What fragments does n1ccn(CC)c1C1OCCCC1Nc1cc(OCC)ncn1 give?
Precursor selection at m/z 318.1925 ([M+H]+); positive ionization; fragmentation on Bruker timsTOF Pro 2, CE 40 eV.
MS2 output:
179.1180, Intensität 100 C10H15N2O+
151.0869, Intensität 93 C8H11N2O+
110.0841, Intensität 19 C6H10N2+
109.0762, Intensität 11 C6H9N2+
123.0555, Intensität 9 C6H7N2O+
137.0709, Intensität 8 C7H9N2O+
82.0531, Intensität 6 C4H6N2+
149.1075, Intensität 5 C9H13N2+
123.0922, Intensität 5 C7H11N2+
112.0507, Intensität 5 C4H6N3O+
81.0449, Intensität 4 C4H5N2+
97.0764, Intensität 3 C5H9N2+
CCS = 177.6
